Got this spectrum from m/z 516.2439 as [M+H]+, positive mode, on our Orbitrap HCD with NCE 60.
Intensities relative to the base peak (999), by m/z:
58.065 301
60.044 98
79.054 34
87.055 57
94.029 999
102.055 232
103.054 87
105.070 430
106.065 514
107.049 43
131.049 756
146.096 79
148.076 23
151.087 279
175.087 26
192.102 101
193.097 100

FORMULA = C25H33N5O7
CLASS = Hybrid peptides
SMILES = CCC(NC(=O)CC(NC(=O)C(CO)NC(=O)C(CC)NC(=O)c1ccc[nH]1)c1ccccc1)C(=O)O
NAME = Asterinin D
MAIN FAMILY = Asteraceae
